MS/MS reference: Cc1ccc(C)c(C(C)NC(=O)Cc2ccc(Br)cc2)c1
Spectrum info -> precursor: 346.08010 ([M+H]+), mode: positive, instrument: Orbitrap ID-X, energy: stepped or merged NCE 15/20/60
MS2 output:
over 30%: 213.98637 [C8H9BrNO+],133.10109 [C10H13+]. 5 to 30%: 168.96488 [C7H6Br+],131.08545 [C10H11+],105.06967 [C8H9+],91.05398 [C7H7+]. up to 5%: 346.08052 [C18H21BrNO+],240.00206 [C10H11BrNO+],118.07755 [C9H10+],117.06976 [C9H9+],115.05414 [C9H7+],44.04939 [C2H6N+].
